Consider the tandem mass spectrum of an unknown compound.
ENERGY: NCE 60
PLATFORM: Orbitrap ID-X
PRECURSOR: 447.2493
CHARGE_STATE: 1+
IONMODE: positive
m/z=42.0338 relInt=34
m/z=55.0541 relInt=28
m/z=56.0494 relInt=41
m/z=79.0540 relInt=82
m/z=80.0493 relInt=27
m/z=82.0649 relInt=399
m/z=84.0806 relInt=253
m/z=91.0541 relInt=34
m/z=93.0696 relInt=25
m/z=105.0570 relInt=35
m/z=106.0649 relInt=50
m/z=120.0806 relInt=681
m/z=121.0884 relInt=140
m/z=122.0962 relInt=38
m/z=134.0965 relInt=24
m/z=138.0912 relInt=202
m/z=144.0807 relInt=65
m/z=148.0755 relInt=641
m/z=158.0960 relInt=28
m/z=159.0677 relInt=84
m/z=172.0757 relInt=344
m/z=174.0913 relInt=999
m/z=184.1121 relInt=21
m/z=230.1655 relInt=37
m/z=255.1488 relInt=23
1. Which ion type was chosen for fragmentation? [M+H]+
2. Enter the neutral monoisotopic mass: 446.2430
3. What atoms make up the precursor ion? C25H31N6O2+
4. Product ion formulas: 174.0913 C11H12NO+, 172.0757 C11H10NO+, 159.0677 C10H9NO+, 148.0755 C9H10NO+, 121.0884 C8H11N+, 120.0806 C8H10N+, 84.0806 C5H10N+, 82.0649 C5H8N+
5. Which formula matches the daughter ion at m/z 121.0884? C8H11N+
6. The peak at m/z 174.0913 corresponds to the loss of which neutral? C14H19N5O
7. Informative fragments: 84.0806 = tetrahydropyridinium (piperidine type)
8. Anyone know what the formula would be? C25H30N6O2
9. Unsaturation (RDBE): 14
10. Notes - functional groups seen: amide; aniline nitrogen; benzene ring; piperidine
11. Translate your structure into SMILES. Cc1ccc(-n2cc(C(=O)N3CCC(NC(=O)c4cccc(N(C)C)c4)CC3)nn2)cc1C
